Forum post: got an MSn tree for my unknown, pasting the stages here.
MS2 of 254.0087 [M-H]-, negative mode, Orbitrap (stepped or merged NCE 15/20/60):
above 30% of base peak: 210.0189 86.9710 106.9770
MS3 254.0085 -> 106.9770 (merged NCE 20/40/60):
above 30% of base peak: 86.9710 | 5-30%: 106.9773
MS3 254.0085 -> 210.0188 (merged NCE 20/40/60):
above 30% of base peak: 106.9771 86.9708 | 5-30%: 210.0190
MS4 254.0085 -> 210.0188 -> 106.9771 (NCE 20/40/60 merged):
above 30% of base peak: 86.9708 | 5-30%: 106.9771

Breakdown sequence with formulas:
C11H6F2NO2S- -(CO2)-> C10H6F2NS-
{"formula": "C11H7F2NO2S", "smiles": "FC(F)c1nc(-c2ccccc2)sc1C(=O)O"}
